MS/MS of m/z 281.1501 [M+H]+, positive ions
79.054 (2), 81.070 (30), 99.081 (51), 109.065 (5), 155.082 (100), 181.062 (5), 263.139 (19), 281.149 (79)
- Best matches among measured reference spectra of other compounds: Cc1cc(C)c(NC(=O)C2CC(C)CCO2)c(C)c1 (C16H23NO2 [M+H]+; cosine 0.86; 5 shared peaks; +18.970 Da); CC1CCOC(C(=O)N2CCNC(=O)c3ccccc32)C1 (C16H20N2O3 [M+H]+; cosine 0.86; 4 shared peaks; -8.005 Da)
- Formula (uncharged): C14H20N2O4
- Which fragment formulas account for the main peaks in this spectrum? 263.139 C14H19N2O3+; 155.082 C7H11N2O2+; 109.065 C7H9O+; 99.081 C6H11O+; 81.070 C6H9+
- Functional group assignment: amide, alcohol
- Can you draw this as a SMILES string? CC1(C)CCC(C(=O)N2CC(c3cc(CO)on3)C2)O1
- Which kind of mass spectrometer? Bruker timsTOF Pro 2
- Which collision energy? 20 eV
- CCS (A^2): 168.2
